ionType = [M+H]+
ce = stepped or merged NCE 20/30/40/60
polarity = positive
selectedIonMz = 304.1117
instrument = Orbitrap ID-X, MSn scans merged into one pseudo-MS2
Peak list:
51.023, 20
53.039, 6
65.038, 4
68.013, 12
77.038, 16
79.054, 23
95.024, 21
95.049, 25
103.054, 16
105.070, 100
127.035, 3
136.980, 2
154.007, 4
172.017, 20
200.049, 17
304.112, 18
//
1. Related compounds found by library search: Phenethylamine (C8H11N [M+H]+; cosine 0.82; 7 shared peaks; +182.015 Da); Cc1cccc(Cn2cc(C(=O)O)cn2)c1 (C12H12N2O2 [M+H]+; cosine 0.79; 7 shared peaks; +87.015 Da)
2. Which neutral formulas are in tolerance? C13H11F2N7 (+0.1 ppm), C15H17N3O2S (+0.9 ppm), C23H13N (-1.2 ppm), C8H17N9S2 (-1.4 ppm), C12H21ClF3NS (+2.9 ppm); 20 CHNOPSFCl formulas within 5 ppm
3. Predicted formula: C15H17N3O2S
4. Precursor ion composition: C15H18N3O2S+
5. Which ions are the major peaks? 200.049 C7H10N3O2S+; 172.017 C5H6N3O2S+; 105.070 C8H9+; 79.054 C6H7+; 77.038 C6H5+
6. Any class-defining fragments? 77.038 = phenyl
7. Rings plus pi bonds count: 9
8. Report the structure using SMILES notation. CCOC(=O)c1cnc(SCc2ccc(C)cc2)nc1N
